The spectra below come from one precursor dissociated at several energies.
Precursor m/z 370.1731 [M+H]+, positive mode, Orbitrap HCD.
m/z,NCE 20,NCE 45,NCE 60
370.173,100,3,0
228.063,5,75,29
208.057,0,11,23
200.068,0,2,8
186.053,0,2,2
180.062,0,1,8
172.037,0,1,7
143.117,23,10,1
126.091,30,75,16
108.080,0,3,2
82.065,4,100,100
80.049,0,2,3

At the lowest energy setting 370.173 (C18H23F3N3O2+) is the base peak; at the highest, 82.065 (C5H8N+) is.
1. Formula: C18H22F3N3O2
2. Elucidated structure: O=C(CCC1CCNC1)NC1CC(=O)N(c2cccc(C(F)(F)F)c2)C1
